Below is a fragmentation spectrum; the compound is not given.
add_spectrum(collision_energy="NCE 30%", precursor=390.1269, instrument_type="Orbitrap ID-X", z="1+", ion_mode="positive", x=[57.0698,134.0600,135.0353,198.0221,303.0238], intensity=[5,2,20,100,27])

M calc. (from [M+H]+): 390.1269 - 1.0073 = 389.1196 Da
Mass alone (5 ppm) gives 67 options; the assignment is C19H20FN3O3S, error -3.4 ppm, RDBE 11.
Assigned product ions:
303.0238 C14H8FN2O3S+, loss of C5H13N
135.0353 C7H4FN2+, loss of C12H17NO3S
57.0698 C4H9+, loss of C15H12FN3O3S; butyl cation
Pretty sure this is N-BUTYL-2-[3-(4-FLUOROPHENYL)-1,2,4-OXADIAZOL-5-YL]-N-METHYLBENZENE-1-SULFONAMIDE, C19H20FN3O3S, SMILES CCCCN(C)S(=O)(=O)c1ccccc1-c1nc(-c2ccc(F)cc2)no1.
